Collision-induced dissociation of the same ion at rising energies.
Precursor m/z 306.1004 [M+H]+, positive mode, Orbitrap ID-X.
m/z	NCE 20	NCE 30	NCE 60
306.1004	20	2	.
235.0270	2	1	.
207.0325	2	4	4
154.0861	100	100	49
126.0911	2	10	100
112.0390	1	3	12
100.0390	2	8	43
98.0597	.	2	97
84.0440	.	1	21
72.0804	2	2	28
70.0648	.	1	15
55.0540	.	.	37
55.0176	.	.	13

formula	C15H16ClN3O2
name	3-(4-chlorophenyl)-5-[3-oxo-3-(1-pyrrolidinyl)propyl]-1,2,4-oxadiazole
smiles	O=C(CCc1nc(-c2ccc(Cl)cc2)no1)N1CCCC1
